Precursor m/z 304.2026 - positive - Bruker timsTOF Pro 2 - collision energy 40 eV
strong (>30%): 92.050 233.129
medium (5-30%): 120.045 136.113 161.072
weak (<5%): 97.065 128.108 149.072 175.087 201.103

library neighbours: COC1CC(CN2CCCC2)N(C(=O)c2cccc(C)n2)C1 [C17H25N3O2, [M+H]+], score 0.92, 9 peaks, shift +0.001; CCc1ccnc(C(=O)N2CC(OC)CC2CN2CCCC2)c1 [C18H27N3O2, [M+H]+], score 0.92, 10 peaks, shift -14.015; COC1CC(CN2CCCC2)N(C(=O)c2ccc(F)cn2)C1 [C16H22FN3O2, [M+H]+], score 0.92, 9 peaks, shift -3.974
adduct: [M+H]+
neutral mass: 303.1947
candidate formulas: C10H25N9S (-0.1 ppm), C17H25N3O2 (+2.1 ppm), C12H26ClN7 (+5.0 ppm), C14H29N3O2S (-9.0 ppm), C12H23F2N7 (-9.8 ppm); 10 CHNOPSFCl formulas within 10 ppm
formula: C17H25N3O2
precursor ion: C17H26N3O2+
fragments: 233.129 C13H17N2O2+; 161.072 C9H9N2O+; 136.113 C9H14N+; 120.045 C7H6NO+; 92.050 C6H6N+
neutral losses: C4H9N (pyrrolidine) to 233.129
smiles: COC1CC(CN2CCCC2)N(C(=O)c2ncccc2C)C1
